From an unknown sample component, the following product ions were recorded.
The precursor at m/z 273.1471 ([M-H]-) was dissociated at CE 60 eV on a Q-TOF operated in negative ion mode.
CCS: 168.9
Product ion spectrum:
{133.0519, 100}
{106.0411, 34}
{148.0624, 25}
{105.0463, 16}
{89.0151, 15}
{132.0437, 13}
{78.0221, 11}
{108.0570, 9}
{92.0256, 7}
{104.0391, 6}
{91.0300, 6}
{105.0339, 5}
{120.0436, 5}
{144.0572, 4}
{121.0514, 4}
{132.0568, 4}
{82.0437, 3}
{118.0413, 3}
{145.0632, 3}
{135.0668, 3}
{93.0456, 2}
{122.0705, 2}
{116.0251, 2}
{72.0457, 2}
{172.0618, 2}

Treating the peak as [M-H]- leaves a neutral of 273.1471 + 1.0073 = 274.1544 Da.
Formula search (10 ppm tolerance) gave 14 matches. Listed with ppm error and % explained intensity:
C13H18N6O +0.6 ppm, 98%
C10H19FN6O2 -3.6 ppm, 41%
C11H23N4O2P -5.4 ppm, 39%
C12H22N2O5 +5.5 ppm, 79%
C17H22O3 -9.2 ppm, 24%
The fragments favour C13H18N6O (+0.6 ppm; RDBE 8).
Sub-formulas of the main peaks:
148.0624 C6H6N5-, loss of C7H11NO
133.0519 C6H5N4-, loss of C7H12N2O
121.0514 C5H5N4-, loss of C8H12N2O
118.0413 C6H4N3-, loss of C7H13N3O
105.0463 C6H5N2-, loss of C7H12N4O
91.0300 C5H3N2-, loss of C8H14N4O
Fragment-to-structure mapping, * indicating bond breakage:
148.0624 *Nc1ccc2nnc(C)n2n1
133.0519 *c1ccc2nnc(C)n2n1
121.0514 *c1ccc2nnc(*)n2n1
Our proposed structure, CCC(=O)N1CCC(Nc2ccc3nnc(C)n3n2)C1, matches the formula C13H18N6O.
Stereochemistry: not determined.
